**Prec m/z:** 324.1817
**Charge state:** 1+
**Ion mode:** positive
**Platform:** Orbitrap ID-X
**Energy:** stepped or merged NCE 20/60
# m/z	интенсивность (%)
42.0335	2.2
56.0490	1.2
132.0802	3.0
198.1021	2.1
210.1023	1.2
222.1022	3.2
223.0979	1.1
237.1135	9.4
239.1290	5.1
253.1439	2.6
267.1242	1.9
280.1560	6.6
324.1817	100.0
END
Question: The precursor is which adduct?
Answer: [M+H]+
Question: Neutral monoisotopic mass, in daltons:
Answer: 323.1746
Question: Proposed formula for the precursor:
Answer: C18H22N5O+
Question: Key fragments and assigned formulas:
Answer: 280.1560 C16H18N5+; 239.1290 C14H15N4+; 237.1135 C14H13N4+; 222.1022 C14H12N3+
Question: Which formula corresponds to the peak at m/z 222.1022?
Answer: C14H12N3+
Question: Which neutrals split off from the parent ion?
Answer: C4H9NO (morpholine) to 237.1135
Question: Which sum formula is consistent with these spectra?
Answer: C18H21N5O
Question: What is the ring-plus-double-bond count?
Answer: 11
Question: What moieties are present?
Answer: aniline nitrogen, benzene ring, morpholine, pyrazole
Question: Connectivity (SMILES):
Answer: C1CN(c2nnc(C)c3c(C)n(-c4ccc(C)cc4)nc23)CCO1
